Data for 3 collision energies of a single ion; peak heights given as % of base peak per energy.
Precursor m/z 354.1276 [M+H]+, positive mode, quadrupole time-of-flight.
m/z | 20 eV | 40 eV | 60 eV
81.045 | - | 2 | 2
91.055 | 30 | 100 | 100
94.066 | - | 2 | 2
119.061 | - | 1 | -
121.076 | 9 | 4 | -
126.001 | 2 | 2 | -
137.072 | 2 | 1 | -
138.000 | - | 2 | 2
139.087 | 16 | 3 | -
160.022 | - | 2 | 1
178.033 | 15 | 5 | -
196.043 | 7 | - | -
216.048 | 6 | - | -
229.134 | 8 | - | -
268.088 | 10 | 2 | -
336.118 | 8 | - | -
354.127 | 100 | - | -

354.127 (C19H20N3O2S+) rules the low-energy spectrum, and 91.055 (C7H7+) rules the high-energy one.
1. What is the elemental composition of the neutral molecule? C19H19N3O2S
2. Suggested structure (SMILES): c1(NC(=O)C2CCOC2c2cnn(Cc3ccccc3)c2)ccsc1
